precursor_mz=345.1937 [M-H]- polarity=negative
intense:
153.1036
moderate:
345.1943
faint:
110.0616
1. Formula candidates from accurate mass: C18H26N4O3 (+1.4 ppm), C13H26F4N4O2 (+5.2 ppm), C16H23FN8 (-5.8 ppm), C11H23FN10O2 (+5.9 ppm); 28 CHNOPSFCl formulas within 10 ppm
2. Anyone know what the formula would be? C18H26N4O3
3. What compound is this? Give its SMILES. Cc1cnc(OC(C)C)c(NC(=O)N2CC3CCCC3(C(N)=O)C2)c1
4. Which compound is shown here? rac-(3aR,6aR)-N2-[5-methyl-2-(propan-2-yloxy)pyridin-3-yl]-octahydrocyclopenta[c]pyrrole-2,3a-dicarboxamide
5. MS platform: Bruker timsTOF Pro 2
6. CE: 20 eV
7. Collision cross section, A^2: 187.8
